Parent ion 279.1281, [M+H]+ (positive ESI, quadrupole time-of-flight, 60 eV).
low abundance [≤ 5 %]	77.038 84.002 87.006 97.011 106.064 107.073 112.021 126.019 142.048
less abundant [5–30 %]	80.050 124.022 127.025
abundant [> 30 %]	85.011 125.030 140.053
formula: C13H18N4OS
smiles: CCc1nc(C(C)NCc2nc(C3CC3)no2)cs1
